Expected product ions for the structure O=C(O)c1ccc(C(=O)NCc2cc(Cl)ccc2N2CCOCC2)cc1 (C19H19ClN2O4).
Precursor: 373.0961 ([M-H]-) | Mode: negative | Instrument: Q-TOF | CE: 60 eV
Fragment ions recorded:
120.0429	100
152.0263	75	C8H7ClN-
146.0602	49	C9H8NO-
77.0400	37	C6H5-
119.0501	36	C8H7O-
126.9940	34
140.0249	33
119.0370	22
151.0079	21	C7H4ClN2-
164.0253	18	C9H7ClN-
151.9915	16
102.0330	15	C7H4N-
Ion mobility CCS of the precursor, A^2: 199.8
